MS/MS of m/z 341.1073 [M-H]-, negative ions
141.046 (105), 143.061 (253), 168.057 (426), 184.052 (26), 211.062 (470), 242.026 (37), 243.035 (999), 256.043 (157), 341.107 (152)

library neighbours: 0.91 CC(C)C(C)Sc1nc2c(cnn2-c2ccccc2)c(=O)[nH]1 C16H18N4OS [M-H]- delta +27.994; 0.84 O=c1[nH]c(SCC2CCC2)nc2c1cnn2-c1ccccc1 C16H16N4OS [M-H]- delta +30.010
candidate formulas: C17H18N4O2S (-1.4 ppm), C18H24Cl2O2 (-2.2 ppm), C18H19N2O3P (+3.6 ppm); 75 CHNOPSFCl formulas within 10 ppm
formula: C17H18N4O2S
name: 6-{[(oxan-4-yl)methyl]sulfanyl}-1-phenyl-1H,4H,5H-pyrazolo[3,4-d]pyrimidin-4-one
smiles: O=c1[nH]c(SCC2CCOCC2)nc2c1cnn2-c1ccccc1
instrument: Bruker timsTOF Pro 2
collision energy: 40 eV
ccs: 185.2
